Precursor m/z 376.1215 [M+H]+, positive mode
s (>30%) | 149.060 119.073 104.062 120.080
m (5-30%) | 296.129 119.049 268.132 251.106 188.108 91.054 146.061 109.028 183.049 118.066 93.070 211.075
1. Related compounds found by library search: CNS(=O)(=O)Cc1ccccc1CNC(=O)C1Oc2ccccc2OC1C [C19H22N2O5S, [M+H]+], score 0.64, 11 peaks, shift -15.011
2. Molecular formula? C19H21NO5S
3. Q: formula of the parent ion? C19H22NO5S+
4. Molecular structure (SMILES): CC1Oc2ccccc2OC1C(=O)NCc1ccc(CS(C)(=O)=O)cc1
5. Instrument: Bruker timsTOF Pro 2
6. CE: 40 eV
7. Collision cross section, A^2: 185.2
